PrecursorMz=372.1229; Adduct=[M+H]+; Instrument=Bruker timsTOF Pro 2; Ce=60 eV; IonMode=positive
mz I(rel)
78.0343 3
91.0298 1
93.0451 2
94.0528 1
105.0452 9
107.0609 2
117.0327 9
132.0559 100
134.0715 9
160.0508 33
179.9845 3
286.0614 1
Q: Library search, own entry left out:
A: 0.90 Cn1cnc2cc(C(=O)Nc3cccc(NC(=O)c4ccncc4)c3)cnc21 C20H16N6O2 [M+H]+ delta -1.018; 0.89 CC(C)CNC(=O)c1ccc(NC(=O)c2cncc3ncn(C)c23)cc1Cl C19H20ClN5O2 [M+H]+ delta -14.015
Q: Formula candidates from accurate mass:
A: C23H17NO4 (-0.4 ppm), C18H18ClN5O2 (+1.9 ppm), C18H26ClNOS2 (+3.2 ppm), C21H14FN5O (-7.0 ppm), C11H22F4NO6P (+9.5 ppm); 106 CHNOPSFCl formulas within 10 ppm
Q: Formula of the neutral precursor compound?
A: C18H18ClN5O2
Q: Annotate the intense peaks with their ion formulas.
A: 160.0508 C8H6N3O+; 134.0715 C7H8N3+; 132.0559 C7H6N3+
Q: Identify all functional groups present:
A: amide, benzene ring, pyridine, imidazole, aryl chloride
Q: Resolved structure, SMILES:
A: CCCNC(=O)c1ccc(NC(=O)c2cncc3ncn(C)c23)cc1Cl
